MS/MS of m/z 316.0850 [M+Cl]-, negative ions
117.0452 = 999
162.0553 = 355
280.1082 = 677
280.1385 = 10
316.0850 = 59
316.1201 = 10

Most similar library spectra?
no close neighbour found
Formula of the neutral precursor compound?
C16H15N3O2
Q: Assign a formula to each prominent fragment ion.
280.1082 C16H14N3O2-; 162.0553 C9H8NO2-; 117.0452 C7H5N2-
Functional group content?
alcohol; nitrile; urea; benzene ring
In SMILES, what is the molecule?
N#Cc1ccc(NC(=O)NCC(O)c2ccccc2)cc1
MS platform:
Orbitrap ID-X
Energy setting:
NCE 15%
